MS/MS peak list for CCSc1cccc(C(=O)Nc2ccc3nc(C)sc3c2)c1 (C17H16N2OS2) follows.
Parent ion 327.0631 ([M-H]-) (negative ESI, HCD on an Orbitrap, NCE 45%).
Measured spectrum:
#mz RA label
41.998 75 CNO-
108.003 999 C6H4S-
109.011 151 C6H5S-
110.990 110
123.998 138
163.033 72 C8H7N2S-
189.012 268 C9H5N2OS-
297.016 176 C15H9N2OS2-
298.023 694 C15H10N2OS2-
299.032 39 C15H11N2OS2-
327.063 271 C17H15N2OS2-
